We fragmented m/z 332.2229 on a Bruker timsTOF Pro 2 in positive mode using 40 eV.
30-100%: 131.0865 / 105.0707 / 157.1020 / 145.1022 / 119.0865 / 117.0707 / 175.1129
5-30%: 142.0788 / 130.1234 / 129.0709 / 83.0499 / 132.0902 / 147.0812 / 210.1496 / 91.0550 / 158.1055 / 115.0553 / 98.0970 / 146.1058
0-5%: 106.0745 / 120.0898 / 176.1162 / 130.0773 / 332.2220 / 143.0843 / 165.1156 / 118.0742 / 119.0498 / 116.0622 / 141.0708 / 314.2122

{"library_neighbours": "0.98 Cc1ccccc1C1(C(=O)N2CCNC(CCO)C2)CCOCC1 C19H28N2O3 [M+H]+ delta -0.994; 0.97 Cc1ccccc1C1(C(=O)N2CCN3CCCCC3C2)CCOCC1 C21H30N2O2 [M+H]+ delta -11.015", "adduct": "[M+H]+", "candidate_formulas": "C20H29NO3 (+2.7 ppm), C10H27F2N7O3 (+3.9 ppm), C17H33NO3S (-7.5 ppm); 12 CHNOPSFCl formulas within 10 ppm", "formula": "C20H29NO3", "fragments": "175.1129 C12H15O+; 157.1020 C12H13+; 145.1022 C11H13+; 142.0788 C11H10+; 131.0865 C10H11+; 119.0865 C9H11+; 117.0707 C9H9+; 105.0707 C8H9+", "rdbe": "7", "name": "3-(methoxymethyl)-3-methyl-1-[4-(2-methylphenyl)oxane-4-carbonyl]pyrrolidine", "smiles": "c1cccc(C)c1C1(C(=O)N2CCC(C)(COC)C2)CCOCC1"}
